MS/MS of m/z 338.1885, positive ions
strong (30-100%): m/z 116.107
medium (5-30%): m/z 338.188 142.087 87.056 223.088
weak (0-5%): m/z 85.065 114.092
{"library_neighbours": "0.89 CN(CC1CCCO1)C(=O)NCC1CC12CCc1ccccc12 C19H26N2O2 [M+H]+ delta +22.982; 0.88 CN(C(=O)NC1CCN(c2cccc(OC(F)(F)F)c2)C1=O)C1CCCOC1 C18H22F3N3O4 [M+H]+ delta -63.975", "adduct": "[M+H]+", "formula": "C17H24FN3O3", "fragments": "142.087 C7H12NO2+; 116.107 C6H14NO+; 87.056 C3H7N2O+", "smiles": "CN(CC1CCCO1)C(=O)NCCNC(=O)Cc1ccc(F)cc1", "instrument": "Bruker timsTOF Pro 2", "collision_energy": "20 eV", "ccs": "183.2"}
